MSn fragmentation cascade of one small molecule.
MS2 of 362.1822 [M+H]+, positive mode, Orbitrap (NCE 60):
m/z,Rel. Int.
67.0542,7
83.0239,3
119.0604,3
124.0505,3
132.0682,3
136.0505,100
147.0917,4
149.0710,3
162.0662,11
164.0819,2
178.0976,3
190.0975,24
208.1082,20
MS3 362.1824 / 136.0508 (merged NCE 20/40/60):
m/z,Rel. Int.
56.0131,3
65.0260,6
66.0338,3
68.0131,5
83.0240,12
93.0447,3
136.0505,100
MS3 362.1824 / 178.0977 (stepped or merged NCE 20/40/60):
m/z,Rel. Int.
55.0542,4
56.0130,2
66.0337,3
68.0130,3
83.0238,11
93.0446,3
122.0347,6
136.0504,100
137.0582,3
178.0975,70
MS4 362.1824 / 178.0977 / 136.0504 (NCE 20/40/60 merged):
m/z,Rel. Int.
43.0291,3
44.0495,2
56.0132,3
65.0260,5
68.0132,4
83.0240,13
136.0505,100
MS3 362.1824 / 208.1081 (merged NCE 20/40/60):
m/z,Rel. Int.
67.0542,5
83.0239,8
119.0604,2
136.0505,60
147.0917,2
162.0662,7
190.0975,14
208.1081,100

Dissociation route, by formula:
C17H24N5O4+, minus C11H18N2O3 gives C6H6N3O+
C17H24N5O4+, minus C8H12N2O3 gives C9H12N3O+, minus C3H6 gives C6H6N3O+
C17H24N5O4+, minus C7H10N2O2 gives C10H14N3O2+
Q: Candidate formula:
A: C17H23N5O4
Q: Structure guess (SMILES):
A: CC(C)c1cc(NC(=O)C(=O)Nc2cc(C3CCCOC3)nn2C)no1
